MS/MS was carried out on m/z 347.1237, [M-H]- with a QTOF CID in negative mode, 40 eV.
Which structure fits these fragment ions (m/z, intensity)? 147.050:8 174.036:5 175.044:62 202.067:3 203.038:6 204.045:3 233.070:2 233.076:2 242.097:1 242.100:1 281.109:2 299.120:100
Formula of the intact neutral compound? C18H21FN2O2S
Structure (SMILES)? CSC1CCCC1N(C)C(=O)c1c[nH]c2c(C)cc(F)cc2c1=O
